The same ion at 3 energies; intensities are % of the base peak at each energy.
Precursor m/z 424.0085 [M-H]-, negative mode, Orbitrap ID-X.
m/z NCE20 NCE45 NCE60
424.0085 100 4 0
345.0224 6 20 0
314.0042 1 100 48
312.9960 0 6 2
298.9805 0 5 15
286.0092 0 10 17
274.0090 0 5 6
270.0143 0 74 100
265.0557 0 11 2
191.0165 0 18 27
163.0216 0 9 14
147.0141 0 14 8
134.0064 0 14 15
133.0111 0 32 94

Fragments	191.0165 C10H7O2S-; 163.0216 C9H7OS-; 133.0111 C8H5S-
Formula	C18H16ClNO5S2
Name	methyl 3-[(4-chloro-2-methoxy-5-methylphenyl)sulfamoyl]-1-benzothiophene-2-carboxylate
Smiles	C(=O)(OC)c1sc2ccccc2c1S(=O)(=O)Nc1cc(C)c(Cl)cc1OC
